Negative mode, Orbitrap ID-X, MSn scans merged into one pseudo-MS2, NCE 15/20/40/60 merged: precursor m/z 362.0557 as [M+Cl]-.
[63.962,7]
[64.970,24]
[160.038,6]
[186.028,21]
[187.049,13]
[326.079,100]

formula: C11H16F3N3O3S
smiles: CCNS(=O)(=O)c1ccc(C(F)(F)F)nc1NCCOC
